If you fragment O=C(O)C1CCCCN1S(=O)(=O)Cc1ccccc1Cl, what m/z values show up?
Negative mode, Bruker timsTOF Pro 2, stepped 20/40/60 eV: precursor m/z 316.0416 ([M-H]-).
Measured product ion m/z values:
over 30%: 316.042 128.071 125.016
5 to 30%: 272.052 188.978
up to 5%: 236.085 79.958
